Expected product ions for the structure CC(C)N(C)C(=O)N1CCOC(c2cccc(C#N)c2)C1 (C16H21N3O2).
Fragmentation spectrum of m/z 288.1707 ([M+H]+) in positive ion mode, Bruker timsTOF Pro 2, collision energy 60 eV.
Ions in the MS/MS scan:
m/z;rel. int.
70.0289;33
77.0390;27
91.0545;27
101.0393;27
103.0546;37
115.0545;33
116.0497;100
117.0575;80
118.0648;56
127.0541;34
128.0499;86
155.0599;41
CCS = 171.4
